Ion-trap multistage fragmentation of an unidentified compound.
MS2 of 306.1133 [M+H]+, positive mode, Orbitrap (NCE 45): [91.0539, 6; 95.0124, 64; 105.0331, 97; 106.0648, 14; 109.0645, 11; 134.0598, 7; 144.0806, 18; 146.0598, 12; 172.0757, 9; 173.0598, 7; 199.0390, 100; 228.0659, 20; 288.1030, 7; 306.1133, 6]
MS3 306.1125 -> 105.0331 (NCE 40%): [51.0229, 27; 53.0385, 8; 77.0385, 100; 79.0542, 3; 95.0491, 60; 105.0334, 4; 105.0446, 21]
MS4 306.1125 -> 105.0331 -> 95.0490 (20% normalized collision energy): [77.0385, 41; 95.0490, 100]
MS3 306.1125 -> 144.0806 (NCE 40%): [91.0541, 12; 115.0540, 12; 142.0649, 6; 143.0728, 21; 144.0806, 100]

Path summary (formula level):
C19H16NO3+ -(C12H11NO2)-> C7H5O+
C19H16NO3+ -(C9H6O3)-> C10H10N+
{"formula": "C19H15NO3", "smiles": "c1cccc(C(=O)c2ccc(C(=O)Nc3cccc(C)c3)o2)c1"}
